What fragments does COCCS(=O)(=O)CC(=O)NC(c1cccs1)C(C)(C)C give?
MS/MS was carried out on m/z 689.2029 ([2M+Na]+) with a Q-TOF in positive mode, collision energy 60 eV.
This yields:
Major at m/z 356.097 [C14H23NNaO4S2+].
Moderate at m/z 153.073 [C9H13S+].
Minor at m/z 204.031.
Ion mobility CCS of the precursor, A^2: 254.2
